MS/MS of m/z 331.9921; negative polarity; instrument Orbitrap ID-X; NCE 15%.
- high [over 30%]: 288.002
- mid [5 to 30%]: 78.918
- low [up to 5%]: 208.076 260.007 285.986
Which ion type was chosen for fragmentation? [M-H]-
Deduce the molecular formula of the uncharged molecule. C15H12BrNO3
Annotated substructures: carboxylic acid; ketone; aniline nitrogen; benzene ring; aryl bromide
Which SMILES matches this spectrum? Nc1c(CC(=O)O)cccc1C(=O)c1ccc(Br)cc1
Name: Bromfenac
